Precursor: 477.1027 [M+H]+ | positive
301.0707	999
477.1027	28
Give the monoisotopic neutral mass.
476.0955
Formula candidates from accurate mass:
C22H20O12 (-0.1 ppm), C11H22ClF5N8OS2 (-2.6 ppm), C26H19Cl2FN4 (-3.5 ppm); 238 CHNOPSFCl formulas within 5 ppm
Assigned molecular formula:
C22H20O12
Compound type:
Flavonoids / Flavonoid glycosides
Best-matching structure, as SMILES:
COc1c(OC2OC(C(=O)O)C(O)C(O)C2O)cc2oc(-c3ccc(O)cc3)cc(=O)c2c1O
Name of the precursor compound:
6-O-Methylscutellarin
MS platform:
Orbitrap ID-X
Collision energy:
NCE 20
